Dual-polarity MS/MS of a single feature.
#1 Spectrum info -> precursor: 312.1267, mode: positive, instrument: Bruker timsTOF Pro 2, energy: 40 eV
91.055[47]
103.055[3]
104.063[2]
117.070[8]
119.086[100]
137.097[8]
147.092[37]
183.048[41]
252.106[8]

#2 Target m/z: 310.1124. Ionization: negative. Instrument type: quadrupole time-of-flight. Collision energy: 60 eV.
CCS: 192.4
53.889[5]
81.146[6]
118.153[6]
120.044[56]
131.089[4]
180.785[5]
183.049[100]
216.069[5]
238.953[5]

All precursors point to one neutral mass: 311.1194 from 312.1267 as [M+H]+; 311.1197 from 310.1124 as [M-H]-.
{"formula": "C15H21NO4S", "fragments": "from the [M-H]- precursor, 183.049 C9H11O2S-", "smiles": "CC(C)c1ccc(S(=O)(=O)N2CCCC2CC(=O)O)cc1", "name": "2-{1-[4-(propan-2-yl)benzenesulfonyl]pyrrolidin-2-yl}acetic acid"}
